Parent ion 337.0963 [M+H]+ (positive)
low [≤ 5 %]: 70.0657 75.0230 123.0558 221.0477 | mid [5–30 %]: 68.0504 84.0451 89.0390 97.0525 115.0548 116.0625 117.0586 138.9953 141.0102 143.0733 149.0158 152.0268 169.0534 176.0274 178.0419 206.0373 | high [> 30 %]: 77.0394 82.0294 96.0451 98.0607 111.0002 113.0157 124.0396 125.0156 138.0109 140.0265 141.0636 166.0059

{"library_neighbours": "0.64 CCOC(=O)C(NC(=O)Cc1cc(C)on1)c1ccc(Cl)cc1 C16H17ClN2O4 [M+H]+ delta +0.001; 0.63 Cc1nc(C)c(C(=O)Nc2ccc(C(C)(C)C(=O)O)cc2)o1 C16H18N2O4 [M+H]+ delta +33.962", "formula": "C16H17ClN2O4", "fragments": "140.0265 C7H7ClN+, 125.0156 C7H6Cl+, 124.0396 C6H6NO2+, 113.0157 C6H6Cl+, 98.0607 C5H8NO+, 96.0451 C5H6NO+, 82.0294 C4H4NO+, 77.0394 C6H5+", "diagnostic_ions": "125.0156 = chlorobenzyl, 77.0394 = phenyl", "smiles": "CCOC(=O)C(NC(=O)c1oc(C)nc1C)c1ccc(Cl)cc1", "name": "ethyl 2-(4-chlorophenyl)-2-[(2,4-dimethyl-1,3-oxazol-5-yl)formamido]acetate", "instrument": "Bruker timsTOF Pro 2", "collision_energy": "60 eV"}
